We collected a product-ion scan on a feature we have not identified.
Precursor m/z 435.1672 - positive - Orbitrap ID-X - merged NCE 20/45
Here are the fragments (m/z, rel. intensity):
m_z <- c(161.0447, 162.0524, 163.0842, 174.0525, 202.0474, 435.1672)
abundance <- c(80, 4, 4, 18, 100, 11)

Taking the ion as [M+Na]+, the neutral mass is 435.1672 - 22.9892 = 412.1780 Da.
Mass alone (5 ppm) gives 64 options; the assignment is C18H28N4O5S, error -0.1 ppm, RDBE 7.
The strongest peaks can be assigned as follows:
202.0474 C9H9NNaO3+, loss of C9H19N3O2S
174.0525 C8H9NNaO2+, loss of C10H19N3O3S
163.0842 C7H12N2NaO+, loss of C11H16N2O4S
162.0524 C7H9NNaO2+, loss of C11H19N3O3S
Annotated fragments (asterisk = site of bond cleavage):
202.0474 *C(=O)COc1cn(C)c(C)cc1=O
174.0525 *COc1cn(C)c(C)cc1=O
163.0842 *CC(=O)N1CCCN(*)CC1
162.0524 *Oc1cn(C)c(C)cc1=O
The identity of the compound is Cc1cc(=O)c(OCC(=O)N2CCCN(S(=O)(=O)N3CCCC3)CC2)cn1C, formula C18H28N4O5S.
